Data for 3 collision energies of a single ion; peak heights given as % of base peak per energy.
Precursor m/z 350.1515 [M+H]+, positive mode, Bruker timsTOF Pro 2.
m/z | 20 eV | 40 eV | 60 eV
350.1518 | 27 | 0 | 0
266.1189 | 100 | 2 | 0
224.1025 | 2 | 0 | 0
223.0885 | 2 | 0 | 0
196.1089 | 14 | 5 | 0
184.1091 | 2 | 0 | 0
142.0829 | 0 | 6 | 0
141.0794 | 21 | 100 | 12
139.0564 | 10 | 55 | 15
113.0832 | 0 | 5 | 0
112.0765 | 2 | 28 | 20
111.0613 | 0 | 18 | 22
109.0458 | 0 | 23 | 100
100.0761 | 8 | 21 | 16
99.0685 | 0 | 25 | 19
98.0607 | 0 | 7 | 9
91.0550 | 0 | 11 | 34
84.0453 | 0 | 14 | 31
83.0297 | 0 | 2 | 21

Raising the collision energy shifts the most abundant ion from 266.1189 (C14H17FNO3+) to 109.0458 (C7H6F+).
Elemental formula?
C17H20FN3O4
2D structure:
Cc1ccc(F)c(OCC(=O)N2CCOC(C)C2c2nc(C)no2)c1
